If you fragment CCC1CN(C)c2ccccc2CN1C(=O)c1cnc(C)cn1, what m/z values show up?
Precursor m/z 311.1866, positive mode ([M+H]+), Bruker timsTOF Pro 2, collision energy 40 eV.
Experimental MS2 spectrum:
134.097/1.00 <C9H12N+>
120.057/0.78 <C6H6N3+>
145.089/0.40 <C10H11N+>
93.045/0.38 <C5H5N2+>
144.081/0.29 <C10H10N+>
174.129/0.27 <C12H16N+>
159.104/0.26 <C11H13N+>
158.097/0.23 <C11H12N+>
146.096/0.23 <C10H12N+>
192.114/0.13 <C10H14N3O+>
175.126/0.13
121.040/0.13 <C6H5N2O+>
Collision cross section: 177.3
